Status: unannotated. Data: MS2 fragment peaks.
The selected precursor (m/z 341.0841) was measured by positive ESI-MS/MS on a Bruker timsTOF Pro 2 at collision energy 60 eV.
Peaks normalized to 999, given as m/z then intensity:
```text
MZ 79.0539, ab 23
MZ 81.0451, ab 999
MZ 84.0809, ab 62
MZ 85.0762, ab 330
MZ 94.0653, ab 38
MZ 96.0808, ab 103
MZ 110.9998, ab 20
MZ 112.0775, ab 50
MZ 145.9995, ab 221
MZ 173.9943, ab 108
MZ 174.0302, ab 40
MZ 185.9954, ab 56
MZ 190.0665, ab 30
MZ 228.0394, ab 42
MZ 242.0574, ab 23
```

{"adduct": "[M+H]+", "formula": "C14H17ClN4O2S", "smiles": "O=S(=O)(c1cccc(Cl)c1)N1CCN(Cc2cnc[nH]2)CC1", "name": "1-(3-chlorobenzenesulfonyl)-4-[(1H-imidazol-5-yl)methyl]piperazine"}
